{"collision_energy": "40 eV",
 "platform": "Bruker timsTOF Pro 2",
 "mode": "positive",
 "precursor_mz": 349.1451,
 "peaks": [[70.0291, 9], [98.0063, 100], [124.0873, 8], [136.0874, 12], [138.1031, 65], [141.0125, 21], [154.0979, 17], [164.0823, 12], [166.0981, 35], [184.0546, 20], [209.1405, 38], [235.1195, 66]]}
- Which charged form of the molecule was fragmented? [M+H]+
- Which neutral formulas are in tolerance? C15H20N6O2S (+2.8 ppm), C14H27F3O2S2 (-7.6 ppm), C11H24Cl2F2N6 (-8.4 ppm); 80 CHNOPSFCl formulas within 10 ppm
- Determine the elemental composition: C15H20N6O2S
- Which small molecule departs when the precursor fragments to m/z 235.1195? C4H6N2S
- Functional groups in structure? urea, morpholine, thiazole, pyrimidine
- Can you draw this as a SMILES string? CN(C)c1nccc(C2CN(C(=O)NCc3cscn3)CCO2)n1
